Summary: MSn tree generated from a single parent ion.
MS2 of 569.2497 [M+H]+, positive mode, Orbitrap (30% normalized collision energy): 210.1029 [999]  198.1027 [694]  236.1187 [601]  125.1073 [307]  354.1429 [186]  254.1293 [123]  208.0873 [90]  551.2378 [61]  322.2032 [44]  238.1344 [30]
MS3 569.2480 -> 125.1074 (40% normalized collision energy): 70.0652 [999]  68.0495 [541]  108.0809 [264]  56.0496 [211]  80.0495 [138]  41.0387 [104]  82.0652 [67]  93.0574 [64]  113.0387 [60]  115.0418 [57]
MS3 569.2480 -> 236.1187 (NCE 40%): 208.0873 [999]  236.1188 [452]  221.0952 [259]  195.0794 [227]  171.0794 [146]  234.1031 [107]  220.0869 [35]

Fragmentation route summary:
C29H32F3N6O3+ -(C22H19F3N4O3)-> C7H13N2+
C29H32F3N6O3+ -(C14H18F3N3O3)-> C15H14N3+
Question: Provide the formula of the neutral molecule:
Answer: C29H31F3N6O3
Question: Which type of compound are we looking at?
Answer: Benzoic acids and derivatives
Question: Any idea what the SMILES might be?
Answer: O=C(NCC(=O)N1CCC(NC2CCC(O)(c3ccc(-c4ncccn4)cn3)CC2)C1)c1cccc(C(F)(F)F)c1
